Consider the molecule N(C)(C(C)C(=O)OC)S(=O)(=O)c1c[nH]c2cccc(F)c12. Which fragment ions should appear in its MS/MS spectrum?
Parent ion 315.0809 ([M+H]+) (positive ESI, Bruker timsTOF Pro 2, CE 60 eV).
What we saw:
strong (>30%): 134.0406 150.0361
medium (5-30%): 75.0240 95.0296 102.0344 107.0301 122.0406 123.0252
weak (<5%): 149.0525
Collision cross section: 162.1
